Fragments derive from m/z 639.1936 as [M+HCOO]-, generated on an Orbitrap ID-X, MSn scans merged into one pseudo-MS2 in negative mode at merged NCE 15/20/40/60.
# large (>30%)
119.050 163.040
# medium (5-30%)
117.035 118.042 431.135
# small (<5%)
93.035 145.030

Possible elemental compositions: C19H36F2N6O9S2 (+0.1 ppm), C28H34O14 (+0.9 ppm), C30H28F2N4O7 (+4.7 ppm); 396 CHNOPSFCl formulas within 5 ppm. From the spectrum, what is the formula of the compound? C28H34O14. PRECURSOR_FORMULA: C29H35O16-. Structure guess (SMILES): O=C(C=Cc1ccc(OC2OC(CO)C(O)C(O)C2O)cc1)OCc1ccc(OC2OC(CO)C(O)C(O)C2O)cc1. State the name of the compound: Shancigusin I.
